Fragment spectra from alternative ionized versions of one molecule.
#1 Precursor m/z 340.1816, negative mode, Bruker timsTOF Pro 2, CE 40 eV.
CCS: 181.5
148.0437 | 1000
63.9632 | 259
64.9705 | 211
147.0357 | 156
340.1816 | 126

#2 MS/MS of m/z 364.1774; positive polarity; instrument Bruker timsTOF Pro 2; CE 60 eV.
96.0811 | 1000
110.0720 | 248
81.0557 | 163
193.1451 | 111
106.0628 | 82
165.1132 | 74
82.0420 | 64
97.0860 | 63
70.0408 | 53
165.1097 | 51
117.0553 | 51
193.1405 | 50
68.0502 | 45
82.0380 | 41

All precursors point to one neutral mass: 341.1889 from 340.1816 as [M-H]-; 341.1882 from 364.1774 as [M+Na]+.
{"formula": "C15H27N5O2S", "fragments": "from the [M+Na]+ precursor, 193.1451 C10H17N4+; 110.0720 C5H8N3+; 106.0628 C5H9NNa+; 96.0811 C6H10N+; 81.0557 C3H8NNa+", "smiles": "CCn1ncnc1CN1CCCC(S(=O)(=O)NC2CCCC2)C1"}
